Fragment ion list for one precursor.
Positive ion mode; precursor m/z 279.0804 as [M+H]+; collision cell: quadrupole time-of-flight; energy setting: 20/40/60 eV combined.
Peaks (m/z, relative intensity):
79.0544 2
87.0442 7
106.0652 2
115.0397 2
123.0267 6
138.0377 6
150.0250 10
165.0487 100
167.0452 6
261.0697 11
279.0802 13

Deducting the [M+H]+ adduct from the precursor gives 279.0804 - 1.0073 = 278.0731 Da.
Formula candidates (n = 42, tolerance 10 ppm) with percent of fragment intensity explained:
C13H14N2O3S +2.2 ppm, 99%
C8H15ClN6OS +5.3 ppm, 94%
C7H15N6O2PS +5.9 ppm, 94%
Final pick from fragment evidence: C13H14N2O3S, at +2.2 ppm, RDBE 8.
Fragment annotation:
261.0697 C13H13N2O2S+, loss of water (H2O)
165.0487 C8H9N2S+, loss of C5H6O3
150.0250 C7H6N2S+, loss of C6H9O3
87.0442 C4H7O2+, loss of C9H8N2OS
Which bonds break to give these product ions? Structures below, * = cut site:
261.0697 *C(=O)CCCC(=O)Nc1nc2ccc(C)cc2s1
165.0487 *Nc1nc2ccc(C)cc2s1
150.0250 *Nc1nc2ccc(*)cc2s1
87.0442 *CCCC(=O)O
Solution: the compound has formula C13H14N2O3S and SMILES Cc1ccc2nc(NC(=O)CCCC(=O)O)sc2c1.
